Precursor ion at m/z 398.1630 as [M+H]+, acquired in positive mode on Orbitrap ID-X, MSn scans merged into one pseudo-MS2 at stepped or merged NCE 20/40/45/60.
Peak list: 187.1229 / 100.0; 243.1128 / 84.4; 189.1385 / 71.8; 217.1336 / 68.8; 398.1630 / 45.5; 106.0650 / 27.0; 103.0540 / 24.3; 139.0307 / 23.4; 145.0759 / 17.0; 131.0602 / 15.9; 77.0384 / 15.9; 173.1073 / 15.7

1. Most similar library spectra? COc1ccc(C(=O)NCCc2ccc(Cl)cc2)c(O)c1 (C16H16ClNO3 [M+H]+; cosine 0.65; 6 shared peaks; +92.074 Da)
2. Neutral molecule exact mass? 397.1557
3. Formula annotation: C22H24ClN3O2
4. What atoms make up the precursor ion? C22H25ClN3O2+
5. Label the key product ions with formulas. 243.1128 C14H15N2O2+; 189.1385 C12H17N2+; 187.1229 C12H15N2+
6. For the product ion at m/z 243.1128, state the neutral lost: C8H10ClN
7. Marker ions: 77.0384 = phenyl
8. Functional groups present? amide, lactam, aniline nitrogen, benzene ring, piperidine, aryl chloride
9. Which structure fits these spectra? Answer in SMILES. CN1C(=O)C2CCCCN2c2ccc(C(=O)NCCc3ccc(Cl)cc3)cc21
10. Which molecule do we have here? N-[2-(4-CHLOROPHENYL)ETHYL]-5-METHYL-6-OXO-5H,6H,6AH,7H,8H,9H,10H-PYRIDO[1,2-A]QUINOXALINE-3-CARBOXAMIDE
